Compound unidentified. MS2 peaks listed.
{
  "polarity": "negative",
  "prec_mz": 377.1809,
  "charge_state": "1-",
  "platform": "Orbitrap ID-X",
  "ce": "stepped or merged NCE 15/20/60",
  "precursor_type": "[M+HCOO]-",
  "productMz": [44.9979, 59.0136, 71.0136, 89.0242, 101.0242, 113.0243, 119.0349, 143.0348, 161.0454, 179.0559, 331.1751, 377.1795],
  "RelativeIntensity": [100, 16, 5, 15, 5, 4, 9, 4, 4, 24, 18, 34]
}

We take [M+HCOO]-, so the intact neutral weighs 377.1809 - 44.9982 = 332.1827 Da.
15 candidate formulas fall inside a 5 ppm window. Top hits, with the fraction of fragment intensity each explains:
C15H23F3N4O +0.9 ppm, 94%
C13H20N10O +1.6 ppm, 94%
C10H21FN10O2 -1.8 ppm, 100%
C16H28O7 -2.4 ppm, 100%
C12H24F4N4O2 -2.5 ppm, 96%
Candidate C16H28O7 preferred (-2.4 ppm, RDBE 3); candidates such as C10H21FN10O2 achieve the same coverage only with more heteroatom kinds.
The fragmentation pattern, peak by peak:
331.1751 C16H27O7-, loss of formic acid from the adduct (CH2O2)
179.0559 C6H11O6-, loss of C11H18O3
89.0242 C3H5O3-, loss of C14H24O6
59.0136 C2H3O2-, loss of C15H26O7; acetate or sugar cross-ring ion
44.9979 CHO2-, loss of C16H28O7
Substructure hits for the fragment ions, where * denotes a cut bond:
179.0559 *OC1OC(CO)C(O)C(O)C1O
The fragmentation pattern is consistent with CC(C)C1=CCC(C)(O)C(OC2OC(CO)C(O)C(O)C2O)C1, formula C16H28O7.
Which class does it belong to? Prenol lipids / Terpene glycosides
